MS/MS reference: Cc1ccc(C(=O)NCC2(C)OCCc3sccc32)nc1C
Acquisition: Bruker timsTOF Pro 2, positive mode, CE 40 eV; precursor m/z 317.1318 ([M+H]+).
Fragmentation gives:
BIG PEAKS (above 30% of base peak)	106.0663 [C7H8N+] 149.0429 [C9H9S+]
MID-SIZE PEAKS (5-30%)	134.0192 [C8H6S+] 79.0553 125.0427 [C7H9S+] 134.0609 [C8H8NO+] 77.0398 [C6H5+] 111.0272 [C6H7S+] 105.0707
SMALL PEAKS (below 5%)	137.0430 [C8H9S+] 115.0552 268.1035 [C16H16N2S+] 97.0117 [C5H5S+] 124.0762
Ion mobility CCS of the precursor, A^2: 175.3
